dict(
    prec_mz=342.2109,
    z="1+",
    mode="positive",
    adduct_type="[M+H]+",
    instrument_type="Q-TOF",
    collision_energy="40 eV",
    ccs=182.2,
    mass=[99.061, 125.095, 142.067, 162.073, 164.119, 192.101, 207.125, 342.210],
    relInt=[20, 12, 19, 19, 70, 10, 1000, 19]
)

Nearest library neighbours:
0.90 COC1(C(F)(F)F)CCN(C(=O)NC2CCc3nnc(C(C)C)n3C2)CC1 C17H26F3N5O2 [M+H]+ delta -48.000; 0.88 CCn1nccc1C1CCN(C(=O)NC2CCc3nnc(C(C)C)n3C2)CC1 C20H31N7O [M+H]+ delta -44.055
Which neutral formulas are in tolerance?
C18H29ClFN3 (+0.6 ppm), C11H31N7OS2 (+1.4 ppm), C16H25F2N5O (+2.7 ppm), C18H31NO3S (+3.4 ppm); 23 CHNOPSFCl formulas within 10 ppm
What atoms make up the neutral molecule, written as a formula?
C16H25F2N5O
Which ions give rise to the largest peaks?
207.125 C10H15N4O+; 164.119 C9H14N3+
Connectivity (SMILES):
CC(C)c1nnc2n1CC(NC(=O)N1CCC(F)(F)C(C)C1)CC2
